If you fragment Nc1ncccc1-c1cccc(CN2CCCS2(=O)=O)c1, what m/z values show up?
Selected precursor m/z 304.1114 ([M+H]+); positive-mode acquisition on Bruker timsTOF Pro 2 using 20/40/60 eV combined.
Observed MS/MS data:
Tall (>30%) | 168.0686 [C11H8N2+] 183.0922 [C12H11N2+] 304.1118 [C15H18N3O2S+]
Medium (5-30%) | 181.0765 [C12H9N2+] 182.0837 [C12H10N2+] 212.1187 [C13H14N3+]
Short (<5%) | 140.0545 [C7H10NS+] 141.0574 167.0696
CCS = 166.8
